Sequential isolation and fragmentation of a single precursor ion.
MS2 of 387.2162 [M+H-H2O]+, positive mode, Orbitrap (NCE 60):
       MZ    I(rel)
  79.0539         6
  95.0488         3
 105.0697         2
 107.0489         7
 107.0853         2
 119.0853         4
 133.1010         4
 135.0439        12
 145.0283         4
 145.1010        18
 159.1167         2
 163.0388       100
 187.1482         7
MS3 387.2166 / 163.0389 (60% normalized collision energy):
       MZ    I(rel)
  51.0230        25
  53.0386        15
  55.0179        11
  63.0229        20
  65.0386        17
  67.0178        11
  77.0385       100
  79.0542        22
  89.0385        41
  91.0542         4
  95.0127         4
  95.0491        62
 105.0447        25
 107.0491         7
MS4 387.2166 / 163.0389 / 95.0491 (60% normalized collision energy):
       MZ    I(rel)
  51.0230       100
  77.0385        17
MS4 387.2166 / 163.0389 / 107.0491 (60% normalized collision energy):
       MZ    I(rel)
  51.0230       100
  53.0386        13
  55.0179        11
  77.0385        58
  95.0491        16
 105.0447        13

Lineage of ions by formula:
C23H31O5+, minus C14H24O2 gives C9H7O3+, minus C3O2 gives C6H7O+
C23H31O5+, minus C14H24O2 gives C9H7O3+, minus C2O2 gives C7H7O+
Question: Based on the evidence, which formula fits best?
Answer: C23H32O6
Question: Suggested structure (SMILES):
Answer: CC1CCC2C(C)(C)C(O)C(O)CC2(C)C12Cc1c(O)cc(CO)c(C=O)c1O2
Question: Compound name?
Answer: Mer NF5003B
Question: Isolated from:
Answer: Stachybotrys chartarum
